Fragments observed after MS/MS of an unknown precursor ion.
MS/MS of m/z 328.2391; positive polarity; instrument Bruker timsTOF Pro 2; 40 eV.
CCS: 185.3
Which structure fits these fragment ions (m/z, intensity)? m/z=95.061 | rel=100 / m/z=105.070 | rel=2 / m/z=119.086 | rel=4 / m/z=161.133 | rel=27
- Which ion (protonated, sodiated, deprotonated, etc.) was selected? [M+H]+
- So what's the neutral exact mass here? 327.2311
- Can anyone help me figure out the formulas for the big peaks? 161.133 C12H17+; 119.086 C9H11+; 95.061 C5H7N2+
- Elemental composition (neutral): C20H29N3O
- Notes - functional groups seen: amide; benzene ring; pyrazole
- Give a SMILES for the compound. CC(C)Cc1cccc(C(C)C(=O)N(CC)Cc2cnn(C)c2)c1
